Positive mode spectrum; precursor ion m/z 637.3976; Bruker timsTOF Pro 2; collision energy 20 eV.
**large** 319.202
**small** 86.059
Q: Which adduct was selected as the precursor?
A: [2M+H]+
Q: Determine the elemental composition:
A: C18H26N2O3
Q: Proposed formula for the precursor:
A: C36H53N4O6+
Q: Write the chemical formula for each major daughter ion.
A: 319.202 C18H27N2O3+
Q: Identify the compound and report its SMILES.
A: Cc1cccc(C)c1OC1CCN(C(=O)C2COCCN2)CC1
